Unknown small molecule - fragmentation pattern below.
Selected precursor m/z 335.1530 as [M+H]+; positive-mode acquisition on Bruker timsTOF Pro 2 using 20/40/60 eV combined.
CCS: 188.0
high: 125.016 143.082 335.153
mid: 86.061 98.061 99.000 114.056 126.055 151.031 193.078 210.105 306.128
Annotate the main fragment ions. 143.082 C6H11N2O2+; 126.055 C6H8NO2+; 125.016 C7H6Cl+; 114.056 C5H8NO2+; 98.061 C5H8NO+
Which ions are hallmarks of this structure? 125.016 = chlorobenzyl
Elemental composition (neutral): C18H23ClN2O2
Rings/DBs: 8
Resolved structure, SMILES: C1(NC(=O)C2CCC(=O)NC2)CCCC(c2cccc(Cl)c2)C1
